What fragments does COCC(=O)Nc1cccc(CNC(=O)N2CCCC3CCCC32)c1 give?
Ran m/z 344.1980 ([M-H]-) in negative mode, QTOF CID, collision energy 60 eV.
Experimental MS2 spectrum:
**large** 147.056 [C8H7N2O-] 219.079 [C11H11N2O3-]
**medium** 117.045 [C7H5N2-] 118.032 219.083
